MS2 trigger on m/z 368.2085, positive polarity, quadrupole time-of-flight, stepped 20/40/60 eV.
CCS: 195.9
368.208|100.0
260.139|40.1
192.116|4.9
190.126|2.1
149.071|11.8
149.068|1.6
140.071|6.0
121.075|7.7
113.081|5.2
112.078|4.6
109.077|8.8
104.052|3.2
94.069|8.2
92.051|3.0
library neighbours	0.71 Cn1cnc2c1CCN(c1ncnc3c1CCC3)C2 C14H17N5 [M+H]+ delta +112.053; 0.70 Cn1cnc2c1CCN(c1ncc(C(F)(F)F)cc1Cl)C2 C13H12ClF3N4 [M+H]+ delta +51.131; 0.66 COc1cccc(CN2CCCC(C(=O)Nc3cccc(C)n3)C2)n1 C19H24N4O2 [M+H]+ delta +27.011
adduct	[M+H]+
candidate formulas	C20H25N5O2 (+1.1 ppm), C14H31Cl2N7 (-1.6 ppm), C17H26FN5O3 (-2.0 ppm), C15H25F4N5O (+4.6 ppm), C20H30FNO2S (+8.4 ppm); 35 CHNOPSFCl formulas within 10 ppm
formula	C20H25N5O2
smiles	Cc1ccc(NC(=O)C2CCN(C(=O)C3CCn4cncc4C3)CC2)nc1
